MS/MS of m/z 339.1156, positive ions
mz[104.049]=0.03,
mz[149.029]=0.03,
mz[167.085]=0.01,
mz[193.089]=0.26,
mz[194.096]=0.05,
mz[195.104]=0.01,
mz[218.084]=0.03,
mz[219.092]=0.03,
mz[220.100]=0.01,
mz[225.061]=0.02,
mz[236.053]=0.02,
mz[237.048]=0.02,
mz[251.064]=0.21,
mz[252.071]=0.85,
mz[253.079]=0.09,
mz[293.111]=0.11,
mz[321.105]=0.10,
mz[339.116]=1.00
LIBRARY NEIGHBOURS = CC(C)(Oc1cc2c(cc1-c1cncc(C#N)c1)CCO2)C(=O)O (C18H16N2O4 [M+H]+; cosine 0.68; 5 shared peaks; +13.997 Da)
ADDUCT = [M+H]+
CANDIDATE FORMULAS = C16H22ClF3S (+0.1 ppm), C11H19F5N2O2S (-1.2 ppm), C19H18N2O2S (-1.7 ppm), C12H18N8S2 (-3.7 ppm), C12H20F5O3P (+3.8 ppm); 40 CHNOPSFCl formulas within 5 ppm
FORMULA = C19H18N2O2S
PRECURSOR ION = C19H19N2O2S+
NEUTRAL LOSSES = H2O (water) to 321.105; CH2O2 (formic acid (or H2O + CO)) to 293.111
NAME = 2-[(4,5-diphenyl-1H-imidazol-2-yl)sulfanyl]butanoic acid
SMILES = c1(-c2ccccc2)[nH]c(SC(CC)C(=O)O)nc1-c1ccccc1
INSTRUMENT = Orbitrap ID-X
COLLISION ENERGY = stepped or merged NCE 20/45/60
